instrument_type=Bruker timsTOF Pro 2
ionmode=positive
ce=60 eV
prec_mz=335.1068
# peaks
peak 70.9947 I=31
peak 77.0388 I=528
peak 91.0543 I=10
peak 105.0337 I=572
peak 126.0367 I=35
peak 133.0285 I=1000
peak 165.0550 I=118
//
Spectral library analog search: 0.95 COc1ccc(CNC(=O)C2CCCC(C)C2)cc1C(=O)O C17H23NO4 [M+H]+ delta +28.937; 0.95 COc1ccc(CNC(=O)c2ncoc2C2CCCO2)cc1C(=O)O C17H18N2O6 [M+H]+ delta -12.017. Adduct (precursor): [M+H]+. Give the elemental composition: C16H18N2O4S. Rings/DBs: 9. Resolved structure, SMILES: CCc1nc(CC(=O)NCc2ccc(OC)c(C(=O)O)c2)cs1. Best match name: 5-{[2-(2-ethyl-1,3-thiazol-4-yl)acetamido]methyl}-2-methoxybenzoic acid.
